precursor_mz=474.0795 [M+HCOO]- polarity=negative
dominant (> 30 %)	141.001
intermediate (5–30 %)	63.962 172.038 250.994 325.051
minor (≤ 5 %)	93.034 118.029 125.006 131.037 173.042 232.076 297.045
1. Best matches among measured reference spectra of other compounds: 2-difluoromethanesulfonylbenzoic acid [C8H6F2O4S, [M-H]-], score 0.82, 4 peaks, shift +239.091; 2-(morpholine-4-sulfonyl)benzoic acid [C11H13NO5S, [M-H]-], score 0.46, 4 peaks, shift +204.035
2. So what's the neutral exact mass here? 429.0817
3. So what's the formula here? C20H19N3O4S2
4. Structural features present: amide, sulfone, thioether, benzene ring
5. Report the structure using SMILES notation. CCOc1ccc(NC(=O)CSc2ccc(S(=O)(=O)c3ccccc3)nn2)cc1
6. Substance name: 2-{[6-(BENZENESULFONYL)PYRIDAZIN-3-YL]SULFANYL}-N-(4-ETHOXYPHENYL)ACETAMIDE
7. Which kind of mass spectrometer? Orbitrap ID-X
8. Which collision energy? NCE 60
